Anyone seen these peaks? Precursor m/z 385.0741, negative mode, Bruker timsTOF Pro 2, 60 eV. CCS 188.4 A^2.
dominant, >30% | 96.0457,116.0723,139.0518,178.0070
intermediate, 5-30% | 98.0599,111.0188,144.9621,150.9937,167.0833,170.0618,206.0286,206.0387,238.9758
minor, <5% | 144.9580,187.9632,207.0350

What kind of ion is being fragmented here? [M-H]-
Formula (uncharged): C17H20Cl2N2O4
Deduced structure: CC(CCC(=O)O)NC(=O)C1CCCN1C(=O)c1cc(Cl)cc(Cl)c1
